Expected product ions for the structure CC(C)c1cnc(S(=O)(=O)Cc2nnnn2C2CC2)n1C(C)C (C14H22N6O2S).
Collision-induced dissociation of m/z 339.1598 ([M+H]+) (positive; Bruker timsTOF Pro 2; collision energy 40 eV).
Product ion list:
157.0435 55
153.1390 27
139.0330 26
123.0921 54
111.0920 100
110.0841 34
99.0018 24
95.0610 45
Ion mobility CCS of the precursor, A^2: 178.3
